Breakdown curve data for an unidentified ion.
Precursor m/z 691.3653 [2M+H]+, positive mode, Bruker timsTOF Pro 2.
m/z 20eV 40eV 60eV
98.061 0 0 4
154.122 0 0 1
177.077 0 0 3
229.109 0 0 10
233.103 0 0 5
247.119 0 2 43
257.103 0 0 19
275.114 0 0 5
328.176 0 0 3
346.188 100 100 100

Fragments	346.188 C17H24N5O3+; 257.103 C13H13N4O2+; 247.119 C12H15N4O2+; 229.109 C12H13N4O+
Formula	C17H23N5O3
Smiles	O=C(N1CCCC1)C1(O)CCCN(Cc2cc(=O)n3nccc3[nH]2)C1
